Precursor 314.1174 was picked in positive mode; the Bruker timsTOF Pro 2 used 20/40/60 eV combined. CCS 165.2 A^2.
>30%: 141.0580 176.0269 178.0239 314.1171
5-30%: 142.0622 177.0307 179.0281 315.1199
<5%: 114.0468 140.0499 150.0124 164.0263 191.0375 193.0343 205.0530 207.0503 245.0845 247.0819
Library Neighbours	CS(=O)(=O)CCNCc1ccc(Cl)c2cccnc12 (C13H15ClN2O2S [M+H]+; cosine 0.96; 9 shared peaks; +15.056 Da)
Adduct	[M+H]+
Neutral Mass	313.1094
Candidate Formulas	C13H16F5NO2 (0.0 ppm), C10H20FN3O5S (-2.1 ppm), C16H16ClN5 (+2.2 ppm), C14H20FN3S2 (+5.9 ppm), C9H21ClN5O3P (+9.8 ppm); 47 CHNOPSFCl formulas within 10 ppm
Formula	C16H16ClN5
Groups	tertiary amine; benzene ring; pyridine; pyrrolidine; aryl chloride
Smiles	Clc1ccc(CN2CCC(n3ccnn3)C2)c2ncccc12
